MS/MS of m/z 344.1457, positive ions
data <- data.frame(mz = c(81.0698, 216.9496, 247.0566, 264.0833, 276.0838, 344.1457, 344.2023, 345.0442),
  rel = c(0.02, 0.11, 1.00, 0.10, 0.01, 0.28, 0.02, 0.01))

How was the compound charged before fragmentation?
[M+H-H2O]+
Predicted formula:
C20H21F2NO3
Major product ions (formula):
264.0833 C14H12F2NO2+; 247.0566 C14H9F2O2+
Neutral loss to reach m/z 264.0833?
C6H8
Substructures:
amide; alcohol; methoxy; benzene ring; aryl fluoride
Structure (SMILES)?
COc1ccc(-c2ccc(C(=O)NCCC3(O)CCC3)c(F)c2)c(F)c1
Instrument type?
Orbitrap ID-X
Which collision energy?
20% (normalized)
